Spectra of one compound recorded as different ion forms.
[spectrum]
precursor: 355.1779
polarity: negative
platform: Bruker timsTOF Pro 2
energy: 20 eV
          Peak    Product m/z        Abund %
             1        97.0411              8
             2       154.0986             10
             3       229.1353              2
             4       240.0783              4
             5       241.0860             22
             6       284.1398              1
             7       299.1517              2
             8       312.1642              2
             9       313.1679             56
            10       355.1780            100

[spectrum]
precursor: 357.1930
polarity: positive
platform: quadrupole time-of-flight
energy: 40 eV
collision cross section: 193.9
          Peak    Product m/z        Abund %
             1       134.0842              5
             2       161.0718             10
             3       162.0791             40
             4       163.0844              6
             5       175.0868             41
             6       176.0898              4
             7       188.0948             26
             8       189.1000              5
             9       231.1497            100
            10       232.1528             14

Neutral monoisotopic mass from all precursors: 356.1852 from 355.1779 as [M-H]-; 356.1857 from 357.1930 as [M+H]+.
1. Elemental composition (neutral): C19H24N4O3
2. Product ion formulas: from the [M-H]- precursor, 313.1679 C17H21N4O2-, 240.0783 C13H10N3O2-, 154.0986 C7H12N3O-, 97.0411 C4H5N2O-
3. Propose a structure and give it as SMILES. CCCCC(Nc1ccc2c(c1)CCC(=O)N2)C(=O)Nc1cc(C)on1
4. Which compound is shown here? N-(5-methyl-1,2-oxazol-3-yl)-2-[(2-oxo-1,2,3,4-tetrahydroquinolin-6-yl)amino]hexanamide
